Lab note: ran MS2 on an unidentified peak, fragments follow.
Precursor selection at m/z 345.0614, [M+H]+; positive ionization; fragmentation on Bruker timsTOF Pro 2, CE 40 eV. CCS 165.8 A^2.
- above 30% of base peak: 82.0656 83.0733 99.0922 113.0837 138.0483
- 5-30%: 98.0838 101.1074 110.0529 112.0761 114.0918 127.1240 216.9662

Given [M+H]+, one obtains M = 345.0614 - 1.0073 = 344.0541 Da.
Allowing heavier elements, C14H18BrFN2O2 fits at +1.6 ppm (RDBE 6).
How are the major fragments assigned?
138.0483 C8H7FO+, loss of C6H12BrN2O
113.0837 C6H11NO+, loss of C8H8BrFNO
99.0922 C5H11N2+, loss of C9H8BrFO2
83.0733 C5H9N+, loss of C9H10BrFNO2
82.0656 C5H8N+, loss of C9H11BrFNO2
In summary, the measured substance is CC(Oc1ccc(F)cc1Br)C(=O)N1CCCNCC1, of composition C14H18BrFN2O2.
